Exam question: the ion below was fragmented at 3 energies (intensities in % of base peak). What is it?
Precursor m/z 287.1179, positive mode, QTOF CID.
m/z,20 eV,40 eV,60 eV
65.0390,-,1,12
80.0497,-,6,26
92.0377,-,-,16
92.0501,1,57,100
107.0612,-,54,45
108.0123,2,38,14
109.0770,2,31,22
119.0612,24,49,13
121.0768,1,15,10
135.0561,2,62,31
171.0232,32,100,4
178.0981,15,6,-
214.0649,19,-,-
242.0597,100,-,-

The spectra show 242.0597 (C9H12N3O3S+) as the strongest signal at low energy, with 92.0501 (C6H6N+) taking its place at high energy.
- What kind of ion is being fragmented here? [M+H]+
- Molecular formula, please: C11H18N4O3S
- Annotation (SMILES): Cc1ccc(NC(=O)CN(C)S(=O)(=O)N(C)C)nc1
